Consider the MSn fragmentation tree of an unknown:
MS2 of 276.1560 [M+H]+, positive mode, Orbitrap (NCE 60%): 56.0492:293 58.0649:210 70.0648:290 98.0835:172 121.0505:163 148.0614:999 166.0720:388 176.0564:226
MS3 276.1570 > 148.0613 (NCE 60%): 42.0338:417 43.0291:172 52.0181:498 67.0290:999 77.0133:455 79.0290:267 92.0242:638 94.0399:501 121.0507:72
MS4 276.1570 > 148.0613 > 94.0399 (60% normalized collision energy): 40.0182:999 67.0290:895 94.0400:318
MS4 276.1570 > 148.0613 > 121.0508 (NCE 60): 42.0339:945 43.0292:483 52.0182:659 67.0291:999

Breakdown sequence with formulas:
C12H18N7O+ -(C6H12N2O)-> C6H6N5+ -(C2H2N2)-> C4H4N3+
C12H18N7O+ -(C6H12N2O)-> C6H6N5+ -(CHN)-> C5H5N4+
{"formula": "C12H17N7O", "smiles": "CC1CNCCN1C(=O)Cn1cnc2c(N)ncnc21"}
